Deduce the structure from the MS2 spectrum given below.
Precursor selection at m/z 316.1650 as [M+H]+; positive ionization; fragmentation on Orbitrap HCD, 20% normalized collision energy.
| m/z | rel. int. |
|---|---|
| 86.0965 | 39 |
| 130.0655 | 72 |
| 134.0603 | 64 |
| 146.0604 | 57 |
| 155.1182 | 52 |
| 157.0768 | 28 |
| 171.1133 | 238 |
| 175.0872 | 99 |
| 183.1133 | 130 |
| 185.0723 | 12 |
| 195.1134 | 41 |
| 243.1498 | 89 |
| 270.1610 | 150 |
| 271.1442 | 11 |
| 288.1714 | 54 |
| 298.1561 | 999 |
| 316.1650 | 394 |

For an [M+H]+ ion, the uncharged species has mass 316.1650 - 1.0073 = 315.1577 Da.
Of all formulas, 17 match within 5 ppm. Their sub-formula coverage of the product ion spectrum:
C17H21N3O3 -1.8 ppm, 99%
C8H23FN7O3P -2.2 ppm, 96%
C9H23ClFN7O2 -2.7 ppm, 64%
C10H21N9OS -4.0 ppm, 65%
C12H24F3N3OS -4.7 ppm, 51%
Formula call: C17H21N3O3 | -1.8 ppm | RDBE 9
Working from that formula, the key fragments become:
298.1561 C17H20N3O2+, loss of water (H2O)
270.1610 C16H20N3O+, loss of CH2O2
243.1498 C15H19N2O+, loss of C2H3NO2
183.1133 C9H15N2O2+, loss of C8H7NO
175.0872 C10H11N2O+, loss of C7H11NO2
171.1133 C8H15N2O2+, loss of C9H7NO
146.0604 C9H8NO+, loss of C8H14N2O2
134.0603 C8H8NO+, loss of C9H14N2O2
130.0655 C9H8N+, loss of C8H14N2O3
Pieces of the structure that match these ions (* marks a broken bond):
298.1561 *C12CC3C(=O)NC(CC(C)C)C(=O)N3C1Nc1ccccc12
183.1133 *CC1C(=O)NC(CC(C)C)C(=O)N1*
175.0872 *C1CC2(O)c3ccccc3NC2N1*
171.1133 *C1C(=O)NC(CC(C)C)C(=O)N1*
The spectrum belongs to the C17H21N3O3 compound CC(C)CC1NC(=O)C2CC3(O)c4ccccc4NC3N2C1=O.
Class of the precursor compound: Indoles and derivatives / Pyrroloindoles
